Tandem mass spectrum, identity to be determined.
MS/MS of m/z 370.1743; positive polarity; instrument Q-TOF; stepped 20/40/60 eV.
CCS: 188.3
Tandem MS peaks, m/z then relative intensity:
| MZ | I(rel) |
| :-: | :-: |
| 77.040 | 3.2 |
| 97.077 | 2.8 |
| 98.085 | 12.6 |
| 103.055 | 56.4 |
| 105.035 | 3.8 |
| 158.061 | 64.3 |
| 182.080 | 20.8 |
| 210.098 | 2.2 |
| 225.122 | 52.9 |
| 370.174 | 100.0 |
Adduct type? [M+H]+
Assigned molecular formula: C18H22F3N3O2
Any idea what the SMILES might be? OC(CN1CCN(Cc2nc(-c3ccccc3)co2)CC1)CC(F)(F)F
